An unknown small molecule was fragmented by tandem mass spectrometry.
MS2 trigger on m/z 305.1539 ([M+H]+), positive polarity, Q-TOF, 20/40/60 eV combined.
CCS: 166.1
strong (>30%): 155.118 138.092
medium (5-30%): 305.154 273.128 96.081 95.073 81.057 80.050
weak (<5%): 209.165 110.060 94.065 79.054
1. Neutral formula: C13H24N2O4S
2. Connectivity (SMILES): Cc1onc(C)c1CC(C)NS(=O)(=O)CC(CC)OC
